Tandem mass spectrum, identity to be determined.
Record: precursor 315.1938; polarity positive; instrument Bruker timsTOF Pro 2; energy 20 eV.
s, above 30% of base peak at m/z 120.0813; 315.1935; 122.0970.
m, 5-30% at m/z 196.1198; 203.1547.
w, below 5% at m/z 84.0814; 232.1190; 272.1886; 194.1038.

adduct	[M+H]+
neutral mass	314.1855
precursor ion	C16H23N6O+
fragments	196.1198 C8H14N5O+, 122.0970 C8H12N+, 120.0813 C8H10N+
diagnostic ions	84.0814 = tetrahydropyridinium (piperidine type)
formula	C16H22N6O
rdbe	9
groups	amide, tertiary amine, pyridine, piperidine
name	1-{1-[(2,6-dimethylpyridin-3-yl)methyl]piperidin-3-yl}-1H-1,2,4-triazole-3-carboxamide
smiles	Cc1ccc(CN2CCCC(n3cnc(C(N)=O)n3)C2)c(C)n1
